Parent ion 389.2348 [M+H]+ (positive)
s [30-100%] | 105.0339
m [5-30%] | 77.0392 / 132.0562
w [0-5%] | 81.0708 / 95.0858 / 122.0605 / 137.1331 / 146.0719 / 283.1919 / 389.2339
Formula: C24H28N4O
Fragments: 132.0562 C7H6N3+; 105.0339 C7H5O+; 77.0392 C6H5+
Groups: amide, nitrile, benzene ring, pyridine, piperidine
Smiles: C1CC(C2CCCCCN2C(=O)c2ccccc2)CCN1c1ccc(C#N)cn1
Name: 6-[4-(1-benzoylazepan-2-yl)piperidin-1-yl]pyridine-3-carbonitrile
Instrument: Bruker timsTOF Pro 2
Collision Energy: 40 eV
Ccs: 195.8
